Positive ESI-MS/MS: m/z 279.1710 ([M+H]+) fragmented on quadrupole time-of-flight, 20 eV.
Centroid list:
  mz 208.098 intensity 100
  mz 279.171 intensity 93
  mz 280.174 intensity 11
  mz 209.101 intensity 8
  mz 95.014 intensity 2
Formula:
C15H22N2O3
Structure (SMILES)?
COC1CC(CN2CCCC2)N(C(=O)c2ccoc2)C1
